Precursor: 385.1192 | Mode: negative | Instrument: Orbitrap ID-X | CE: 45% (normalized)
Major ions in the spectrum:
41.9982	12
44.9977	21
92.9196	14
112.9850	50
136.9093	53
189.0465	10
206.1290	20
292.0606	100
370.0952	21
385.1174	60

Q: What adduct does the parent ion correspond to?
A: [M-H]-
Q: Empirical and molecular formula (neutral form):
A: C23H18N2O4
Q: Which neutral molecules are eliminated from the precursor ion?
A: CH3 (a methyl radical) to 370.0952
Q: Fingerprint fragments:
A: 41.9982 = cyanate
Q: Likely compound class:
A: Organic oxygen compounds > Organooxygen compounds
Q: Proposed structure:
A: COc1ccc(C(=O)c2oc3cc(NC(=O)c4ccncc4)ccc3c2C)cc1
